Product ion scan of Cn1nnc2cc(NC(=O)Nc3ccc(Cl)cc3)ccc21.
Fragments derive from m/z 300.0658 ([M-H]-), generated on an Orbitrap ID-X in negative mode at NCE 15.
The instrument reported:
strong (>30%): 126.011
medium (5-30%): 147.067 163.033 300.066
